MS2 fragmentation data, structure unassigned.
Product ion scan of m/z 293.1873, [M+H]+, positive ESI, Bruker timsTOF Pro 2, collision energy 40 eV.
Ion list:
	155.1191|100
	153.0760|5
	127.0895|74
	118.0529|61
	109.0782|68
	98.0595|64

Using [M+H]+, the arithmetic 293.1873 - 1.0073 gives 292.1800 Da for M.
Taking C16H24N2O3 from the 14 candidates at 10 ppm (+4.6 ppm error, RDBE 6).
How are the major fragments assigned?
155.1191 C8H15N2O+, loss of C8H10O2
127.0895 C6H11N2O+, loss of C10H14O2
118.0529 C7H6N2+, loss of C9H19O3
109.0782 C6H9N2+, loss of C10H16O3
98.0595 C5H8NO+, loss of C11H17NO2
Fragmentation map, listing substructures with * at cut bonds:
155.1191 *CCCC(=O)N1CCC(N)C1
127.0895 *CC(=O)N1CCC(N)C1
98.0595 *C(=O)N1CCC(*)C1
Name: 1-(3-aminopyrrolidin-1-yl)-4-(2-ethoxyphenoxy)butan-1-one; Formula: C16H24N2O3; SMILES: CCOc1ccccc1OCCCC(=O)N1CCC(N)C1
